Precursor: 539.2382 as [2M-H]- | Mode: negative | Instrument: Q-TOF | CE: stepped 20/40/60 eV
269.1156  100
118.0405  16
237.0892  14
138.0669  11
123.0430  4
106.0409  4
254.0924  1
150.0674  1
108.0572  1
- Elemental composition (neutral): C13H14N6O
- Elucidated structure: COC1CC(c2ncn[nH]2)N(c2ccc(C#N)nc2)C1
